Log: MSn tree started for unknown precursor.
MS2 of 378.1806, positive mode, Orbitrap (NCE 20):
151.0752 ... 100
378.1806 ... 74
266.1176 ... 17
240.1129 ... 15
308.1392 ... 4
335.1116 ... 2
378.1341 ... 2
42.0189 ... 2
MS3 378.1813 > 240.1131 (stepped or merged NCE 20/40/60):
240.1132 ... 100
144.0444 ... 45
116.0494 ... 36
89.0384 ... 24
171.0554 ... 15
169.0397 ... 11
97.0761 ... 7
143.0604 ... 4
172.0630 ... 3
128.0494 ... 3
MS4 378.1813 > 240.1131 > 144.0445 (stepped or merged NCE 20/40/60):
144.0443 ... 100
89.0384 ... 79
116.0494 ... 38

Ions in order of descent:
C22H24N3O3+ -(C8H10O2)-> C14H14N3O+
- The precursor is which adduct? [M+H]+
- Neutral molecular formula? C22H23N3O3
- Inferred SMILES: CCCc1nnc(-c2cc3ccccc3n2Cc2cc(OC)cc(OC)c2)o1
